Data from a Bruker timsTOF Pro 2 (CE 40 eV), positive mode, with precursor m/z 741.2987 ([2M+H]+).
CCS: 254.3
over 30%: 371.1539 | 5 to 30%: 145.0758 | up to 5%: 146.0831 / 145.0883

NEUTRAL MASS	370.1463
FORMULA	C19H22N4O2S
SMILES	Cc1ccc2ncc(CN3CCc4ccc(S(=O)(=O)N(C)C)cc43)n2c1
NAME	N,N-dimethyl-1-({6-methylimidazo[1,2-a]pyridin-3-yl}methyl)-2,3-dihydro-1H-indole-6-sulfonamide
